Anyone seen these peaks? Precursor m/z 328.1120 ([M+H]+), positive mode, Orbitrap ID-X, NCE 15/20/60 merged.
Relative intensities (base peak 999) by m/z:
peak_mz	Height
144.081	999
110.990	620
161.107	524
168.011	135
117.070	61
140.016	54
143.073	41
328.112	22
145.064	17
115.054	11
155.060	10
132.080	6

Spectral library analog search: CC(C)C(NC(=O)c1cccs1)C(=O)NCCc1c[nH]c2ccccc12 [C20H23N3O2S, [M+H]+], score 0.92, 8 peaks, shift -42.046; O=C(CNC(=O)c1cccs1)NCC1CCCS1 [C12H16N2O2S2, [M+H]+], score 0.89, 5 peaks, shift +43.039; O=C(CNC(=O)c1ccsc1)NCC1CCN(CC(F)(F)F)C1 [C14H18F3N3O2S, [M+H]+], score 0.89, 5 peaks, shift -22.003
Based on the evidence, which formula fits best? C17H17N3O2S
Peak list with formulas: 168.011 C7H6NO2S+; 161.107 C10H13N2+; 144.081 C10H10N+; 143.073 C10H9N+; 140.016 C6H6NOS+; 110.990 C5H3OS+
Resolved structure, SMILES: O=C(CNC(=O)c1cccs1)NCCc1c[nH]c2ccccc12
